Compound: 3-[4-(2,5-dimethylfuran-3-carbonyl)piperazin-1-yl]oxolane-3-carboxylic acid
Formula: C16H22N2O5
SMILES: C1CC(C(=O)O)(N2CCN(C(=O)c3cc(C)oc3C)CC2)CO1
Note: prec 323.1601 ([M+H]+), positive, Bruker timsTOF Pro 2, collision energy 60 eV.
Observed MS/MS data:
strong (above 30% of base peak): 123.0447. medium (5-30%): 81.0338,95.0496.
CCS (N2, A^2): 177.9
